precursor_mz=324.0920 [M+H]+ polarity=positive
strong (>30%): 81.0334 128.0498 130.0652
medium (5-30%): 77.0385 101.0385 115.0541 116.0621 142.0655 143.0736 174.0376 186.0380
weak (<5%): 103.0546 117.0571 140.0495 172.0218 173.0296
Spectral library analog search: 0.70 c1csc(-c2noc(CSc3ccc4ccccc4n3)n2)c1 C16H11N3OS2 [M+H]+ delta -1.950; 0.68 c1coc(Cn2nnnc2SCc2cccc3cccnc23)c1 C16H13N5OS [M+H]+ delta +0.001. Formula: C16H13N5OS. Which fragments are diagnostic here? 77.0385 = phenyl. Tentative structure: c1coc(Cn2nnnc2SCc2ccc3ccccc3n2)c1. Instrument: Bruker timsTOF Pro 2. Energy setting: 60 eV. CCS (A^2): 170.9.
